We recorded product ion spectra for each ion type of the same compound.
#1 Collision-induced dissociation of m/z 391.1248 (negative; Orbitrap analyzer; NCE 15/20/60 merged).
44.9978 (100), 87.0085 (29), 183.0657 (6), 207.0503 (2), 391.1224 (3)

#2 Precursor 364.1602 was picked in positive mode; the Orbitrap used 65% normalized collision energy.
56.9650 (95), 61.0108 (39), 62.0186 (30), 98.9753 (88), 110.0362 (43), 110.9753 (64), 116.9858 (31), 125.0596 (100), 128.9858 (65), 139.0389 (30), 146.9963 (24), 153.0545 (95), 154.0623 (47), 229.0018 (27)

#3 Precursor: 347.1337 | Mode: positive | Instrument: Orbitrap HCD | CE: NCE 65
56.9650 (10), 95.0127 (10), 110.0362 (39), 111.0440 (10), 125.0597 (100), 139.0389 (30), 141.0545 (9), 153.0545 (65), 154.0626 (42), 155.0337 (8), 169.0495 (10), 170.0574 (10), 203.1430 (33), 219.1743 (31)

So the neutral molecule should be 346.1266 from 391.1248 as [M+HCOO]-, 346.1264 from 364.1602 as [M+NH4]+, 346.1264 from 347.1337 as [M+H]+.
Elemental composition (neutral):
C15H22O9
Propose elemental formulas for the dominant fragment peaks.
from the [M+HCOO]- precursor, 183.0657 C9H11O4-; 87.0085 C3H3O3-; 44.9978 CHO2-
Translate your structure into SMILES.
O1C(CO)C(O)C(O)C(O)C1OCc1cc(OC)c(O)c(OC)c1
